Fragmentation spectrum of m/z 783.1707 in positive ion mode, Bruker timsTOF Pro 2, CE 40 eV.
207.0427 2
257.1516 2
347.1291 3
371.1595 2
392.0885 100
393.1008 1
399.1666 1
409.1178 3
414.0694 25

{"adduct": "[2M+H]+", "formula": "C18H15F2N3O3S"}
